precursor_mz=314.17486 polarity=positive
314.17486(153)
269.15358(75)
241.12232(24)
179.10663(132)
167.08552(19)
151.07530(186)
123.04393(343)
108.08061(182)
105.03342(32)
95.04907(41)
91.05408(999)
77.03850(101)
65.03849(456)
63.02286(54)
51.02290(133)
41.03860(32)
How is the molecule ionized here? [M+H]+
Neutral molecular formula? C19H23NO3
Candidate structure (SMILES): CCOc1ccc(CC(=O)NCc2ccccc2)cc1OCC
Which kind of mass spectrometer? Orbitrap ID-X, MSn scans merged into one pseudo-MS2
CE: merged NCE 20/30/40/60
